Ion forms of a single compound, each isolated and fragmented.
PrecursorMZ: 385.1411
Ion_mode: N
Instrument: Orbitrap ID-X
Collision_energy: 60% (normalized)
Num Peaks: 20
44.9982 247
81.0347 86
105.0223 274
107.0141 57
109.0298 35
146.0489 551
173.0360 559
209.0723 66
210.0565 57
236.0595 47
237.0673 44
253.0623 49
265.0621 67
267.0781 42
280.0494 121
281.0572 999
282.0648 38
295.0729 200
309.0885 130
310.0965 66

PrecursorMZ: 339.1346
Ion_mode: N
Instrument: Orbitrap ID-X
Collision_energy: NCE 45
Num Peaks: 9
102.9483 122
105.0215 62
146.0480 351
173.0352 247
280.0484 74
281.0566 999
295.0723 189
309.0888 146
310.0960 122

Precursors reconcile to 340.1429 from 385.1411 as [M+HCOO]-; 340.1419 from 339.1346 as [M-H]-.
Candidate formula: C19H20N2O4
MS2 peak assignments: from the [M+HCOO]- precursor, 309.0885 C17H13N2O4-; 295.0729 C16H11N2O4-; 281.0572 C15H9N2O4-; 173.0360 C9H5N2O2-; 146.0489 C8H6N2O-
Report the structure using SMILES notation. CCOc1ccc(C(=O)Nc2ccc3c(c2)CC(=O)N3)cc1OCC
